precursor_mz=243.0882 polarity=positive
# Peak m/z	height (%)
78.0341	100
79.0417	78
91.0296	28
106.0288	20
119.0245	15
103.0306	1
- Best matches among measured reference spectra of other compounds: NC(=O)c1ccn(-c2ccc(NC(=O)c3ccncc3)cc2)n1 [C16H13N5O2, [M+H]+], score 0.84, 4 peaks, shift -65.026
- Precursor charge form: [M+H]+
- Neutral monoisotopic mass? 242.0804
- Give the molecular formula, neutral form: C12H10N4O2
- Formula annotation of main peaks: 119.0245 C6H3N2O+, 106.0288 C6H4NO+, 91.0296 C5H3N2+, 79.0417 C5H5N+, 78.0341 C5H4N+
- Functional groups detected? amide, pyridine
- SMILES: NC(=O)c1cccc(NC(=O)c2ccncc2)n1
- Instrument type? Bruker timsTOF Pro 2
- Energy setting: 60 eV
- CCS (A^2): 155.1
